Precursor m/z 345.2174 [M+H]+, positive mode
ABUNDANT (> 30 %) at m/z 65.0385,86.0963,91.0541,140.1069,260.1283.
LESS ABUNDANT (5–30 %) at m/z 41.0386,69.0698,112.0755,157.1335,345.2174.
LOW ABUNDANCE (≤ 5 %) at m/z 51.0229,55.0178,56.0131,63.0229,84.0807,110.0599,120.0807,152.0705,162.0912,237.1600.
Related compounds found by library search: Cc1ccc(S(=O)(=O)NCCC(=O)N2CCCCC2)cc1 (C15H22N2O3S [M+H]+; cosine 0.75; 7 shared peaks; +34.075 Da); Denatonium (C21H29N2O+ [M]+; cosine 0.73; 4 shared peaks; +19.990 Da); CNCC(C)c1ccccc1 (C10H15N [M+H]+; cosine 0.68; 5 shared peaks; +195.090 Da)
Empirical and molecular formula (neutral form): C20H28N2O3
What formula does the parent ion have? C20H29N2O3+
Which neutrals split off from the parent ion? C5H11N (piperidine) to 260.1283
Any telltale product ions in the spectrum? 91.0541 = benzyl/tropylium
Structure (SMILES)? O=C(NCCC(=O)N1CCCCC1)C1CC(OCc2ccccc2)C1
Instrument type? Orbitrap ID-X, MSn scans merged into one pseudo-MS2
CE: stepped or merged NCE 20/30/40/60
